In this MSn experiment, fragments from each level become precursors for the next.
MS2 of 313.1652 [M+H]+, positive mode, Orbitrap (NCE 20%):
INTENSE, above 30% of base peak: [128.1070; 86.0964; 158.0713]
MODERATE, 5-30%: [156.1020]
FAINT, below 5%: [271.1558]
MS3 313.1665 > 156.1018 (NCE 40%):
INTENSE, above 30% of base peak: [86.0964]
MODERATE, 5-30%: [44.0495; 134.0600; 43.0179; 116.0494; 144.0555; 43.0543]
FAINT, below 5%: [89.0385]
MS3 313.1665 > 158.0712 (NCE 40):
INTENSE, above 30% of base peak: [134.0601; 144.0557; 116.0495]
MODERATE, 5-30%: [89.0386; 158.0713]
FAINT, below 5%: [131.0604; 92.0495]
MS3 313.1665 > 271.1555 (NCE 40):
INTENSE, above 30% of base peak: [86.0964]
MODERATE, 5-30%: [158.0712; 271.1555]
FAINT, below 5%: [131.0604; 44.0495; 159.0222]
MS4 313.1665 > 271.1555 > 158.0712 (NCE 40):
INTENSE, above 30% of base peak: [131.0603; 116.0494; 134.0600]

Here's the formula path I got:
C17H21N4O2+ -(C8H13NO2)-> C9H8N3+
C17H21N4O2+ -(C2H2O)-> C15H19N4O+ -(C6H11NO)-> C9H8N3+
{"formula": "C17H20N4O2", "smiles": "CC(=O)NC(CC(C)C)c1nc(-c2ccc3[nH]ccc3c2)no1"}
